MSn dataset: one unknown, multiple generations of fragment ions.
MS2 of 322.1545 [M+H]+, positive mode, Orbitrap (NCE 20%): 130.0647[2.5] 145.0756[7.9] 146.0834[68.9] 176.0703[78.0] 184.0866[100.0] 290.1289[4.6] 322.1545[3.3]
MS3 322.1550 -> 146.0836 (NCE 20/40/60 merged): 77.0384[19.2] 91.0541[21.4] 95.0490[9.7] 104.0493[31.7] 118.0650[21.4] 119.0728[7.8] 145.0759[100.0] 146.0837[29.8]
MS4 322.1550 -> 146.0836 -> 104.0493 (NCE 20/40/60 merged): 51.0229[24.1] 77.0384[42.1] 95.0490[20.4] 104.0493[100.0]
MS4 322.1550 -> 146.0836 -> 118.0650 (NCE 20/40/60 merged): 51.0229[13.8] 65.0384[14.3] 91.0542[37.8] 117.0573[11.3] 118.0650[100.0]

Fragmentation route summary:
C19H20N3O2+ -(C10H10NO2)-> C9H10N2+ -(C2H4N)-> C7H6N+
C19H20N3O2+ -(C10H10NO2)-> C9H10N2+ -(CH2N)-> C8H8N+
formula	C19H19N3O2
smiles	COc1ccc(C(C#N)N2CCC(c3ccccc3)=N2)cc1OC
